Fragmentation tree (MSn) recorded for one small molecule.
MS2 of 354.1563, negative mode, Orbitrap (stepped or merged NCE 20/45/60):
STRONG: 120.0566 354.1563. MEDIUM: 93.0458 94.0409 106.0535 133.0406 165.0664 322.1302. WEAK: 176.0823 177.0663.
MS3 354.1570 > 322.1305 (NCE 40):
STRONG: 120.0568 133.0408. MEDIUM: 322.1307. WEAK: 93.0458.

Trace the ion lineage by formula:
C18H20N5O3- -(CH4O)-> C17H16N5O2-
What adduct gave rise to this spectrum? [M-H]-. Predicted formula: C18H21N5O3. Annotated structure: c1cc(NC(=O)OC)ccc1NC(=O)C1CCCN(c2cnccn2)C1.
